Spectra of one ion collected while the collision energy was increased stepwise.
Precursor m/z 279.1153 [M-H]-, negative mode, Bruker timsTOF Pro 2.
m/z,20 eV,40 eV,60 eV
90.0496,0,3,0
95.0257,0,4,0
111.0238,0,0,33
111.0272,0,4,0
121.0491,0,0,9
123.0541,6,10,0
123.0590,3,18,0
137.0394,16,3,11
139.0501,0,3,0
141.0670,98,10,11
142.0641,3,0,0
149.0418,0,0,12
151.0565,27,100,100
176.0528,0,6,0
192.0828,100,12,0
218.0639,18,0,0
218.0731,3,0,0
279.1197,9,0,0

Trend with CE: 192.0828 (C11H11FNO-) dominant early, 151.0565 (C9H8FO-) dominant late.
Fragments	218.0639 C12H9FNO2-, 192.0828 C11H11FNO-, 151.0565 C9H8FO-, 149.0418 C9H6FO-, 137.0394 C11H5-, 111.0238 C9H3-
Formula	C14H17FN2O3
Smiles	Cc1c(C(C)NC(=O)NCCO)oc2ccc(F)cc12
Name	1-[1-(5-fluoro-3-methyl-1-benzofuran-2-yl)ethyl]-3-(2-hydroxyethyl)urea
